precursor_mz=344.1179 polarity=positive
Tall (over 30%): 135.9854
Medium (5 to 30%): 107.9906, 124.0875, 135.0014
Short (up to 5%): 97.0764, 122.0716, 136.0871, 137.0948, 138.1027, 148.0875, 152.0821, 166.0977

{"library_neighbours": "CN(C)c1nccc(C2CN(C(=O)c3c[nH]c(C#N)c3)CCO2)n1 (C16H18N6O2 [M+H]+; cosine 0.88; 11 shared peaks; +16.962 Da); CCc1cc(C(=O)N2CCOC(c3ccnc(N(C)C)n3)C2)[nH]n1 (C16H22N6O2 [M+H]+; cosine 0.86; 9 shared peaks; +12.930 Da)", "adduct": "[M+H]+", "formula": "C16H17N5O2S", "fragments": "166.0977 C8H12N3O+; 152.0821 C7H10N3O+; 138.1027 C7H12N3+; 135.9854 C6H2NOS+; 135.0014 C6H3N2S+; 124.0875 C6H10N3+; 122.0716 C6H8N3+; 107.9906 C5H2NS+", "smiles": "CN(C)c1nccc(C2CN(C(=O)c3sccc3C#N)CCO2)n1", "instrument": "Bruker timsTOF Pro 2", "collision_energy": "60 eV", "ccs": "169.1"}
